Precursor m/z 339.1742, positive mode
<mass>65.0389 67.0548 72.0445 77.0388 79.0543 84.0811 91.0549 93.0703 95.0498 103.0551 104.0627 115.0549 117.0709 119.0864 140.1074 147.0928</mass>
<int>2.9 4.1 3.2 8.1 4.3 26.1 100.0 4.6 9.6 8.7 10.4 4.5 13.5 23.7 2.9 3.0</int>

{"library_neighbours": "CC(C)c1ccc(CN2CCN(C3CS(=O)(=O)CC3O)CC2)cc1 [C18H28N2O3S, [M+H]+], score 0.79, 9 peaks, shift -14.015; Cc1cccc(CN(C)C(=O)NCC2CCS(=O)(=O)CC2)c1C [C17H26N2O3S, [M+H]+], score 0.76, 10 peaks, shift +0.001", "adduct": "[M+H]+", "neutral_mass": "338.1664", "formula": "C17H26N2O3S", "diagnostic_ions": "91.0549 = benzyl/tropylium, 77.0388 = phenyl", "groups": "amide, sulfonamide, benzene ring", "smiles": "CCNC(=O)C1(NS(=O)(=O)c2ccc(C(C)C)cc2)CCCC1", "name": "N-ethyl-1-[4-(propan-2-yl)benzenesulfonamido]cyclopentane-1-carboxamide", "instrument": "Bruker timsTOF Pro 2", "collision_energy": "60 eV", "ccs": "181.8"}
